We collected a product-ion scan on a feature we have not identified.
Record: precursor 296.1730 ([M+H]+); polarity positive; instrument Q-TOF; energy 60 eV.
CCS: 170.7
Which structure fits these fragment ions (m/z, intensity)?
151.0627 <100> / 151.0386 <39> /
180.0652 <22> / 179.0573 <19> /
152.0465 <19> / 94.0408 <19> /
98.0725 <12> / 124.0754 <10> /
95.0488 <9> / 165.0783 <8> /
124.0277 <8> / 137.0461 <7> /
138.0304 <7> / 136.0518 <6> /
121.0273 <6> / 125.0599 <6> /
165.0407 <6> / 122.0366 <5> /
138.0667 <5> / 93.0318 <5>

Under [M+H]+, neutral M equals 296.1730 - 1.0073 = 295.1657 Da.
Candidates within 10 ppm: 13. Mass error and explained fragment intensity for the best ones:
C10H22FN5O4 +0.5 ppm, 62%
C11H26N3O4P -1.3 ppm, 66%
C12H26ClN3O3 -1.8 ppm, 56%
C13H21N5O3 +4.4 ppm, 100%
C8H22ClN9O +7.2 ppm, 83%
The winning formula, C13H21N5O3, shows a +4.4 ppm deviation and RDBE 6.
Interpretation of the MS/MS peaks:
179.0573 C7H7N4O2+, loss of C6H15NO
165.0783 C7H9N4O+, loss of C6H13NO2
152.0465 C6H6N3O2+, loss of C7H16N2O
151.0627 C6H7N4O+, loss of C7H15NO2
98.0725 C4H8N3+, loss of C9H14N2O3
95.0488 C6H7O+, loss of C7H15N5O2
94.0408 C4H4N3+, loss of C9H18N2O3
Annotated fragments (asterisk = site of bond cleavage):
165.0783 *Nc1c(OC)ncnc1N(C)C
152.0465 *C(=O)Nc1c(*)ncnc1OC
Structure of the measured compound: N-[4-(dimethylamino)-6-methoxypyrimidin-5-yl]-3-ethyl-3-hydroxyazetidine-1-carboxamide, C13H21N5O3, CCC1(O)CN(C(=O)Nc2c(OC)ncnc2N(C)C)C1.
